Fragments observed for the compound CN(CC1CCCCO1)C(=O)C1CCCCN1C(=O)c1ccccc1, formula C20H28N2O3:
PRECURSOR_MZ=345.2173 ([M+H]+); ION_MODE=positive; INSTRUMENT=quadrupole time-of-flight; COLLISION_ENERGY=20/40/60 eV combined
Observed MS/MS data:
intense, 30-100%: 130.1231 [C7H16NO+] 216.1029 [C13H14NO2+]
moderate, 5-30%: 105.0338 [C7H5O+] 188.1079 [C12H14NO+]
faint, 0-5%: 77.0396 [C6H5+] 99.0811 [C6H11O+] 104.0501 [C7H6N+]
